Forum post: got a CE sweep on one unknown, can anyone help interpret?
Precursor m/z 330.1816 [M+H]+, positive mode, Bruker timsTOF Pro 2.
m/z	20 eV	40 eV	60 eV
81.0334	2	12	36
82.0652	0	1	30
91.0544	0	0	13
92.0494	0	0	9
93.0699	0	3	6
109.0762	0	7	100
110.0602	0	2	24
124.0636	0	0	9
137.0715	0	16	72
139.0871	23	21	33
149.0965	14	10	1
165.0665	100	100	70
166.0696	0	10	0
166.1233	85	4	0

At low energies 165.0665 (C8H9N2O2+) dominates the spectrum; 109.0762 (C6H9N2+) does so at high energies.
Determine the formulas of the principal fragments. 166.1233 C10H16NO+, 165.0665 C8H9N2O2+, 149.0965 C10H13O+, 139.0871 C7H11N2O+, 137.0715 C7H9N2O+, 110.0602 C6H8NO+, 109.0762 C6H9N2+, 91.0544 C7H7+
Which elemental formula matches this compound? C18H23N3O3
Translate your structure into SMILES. Cc1ccn(C)c(=O)c1NC(=O)N1CCC(C)CC1c1ccco1
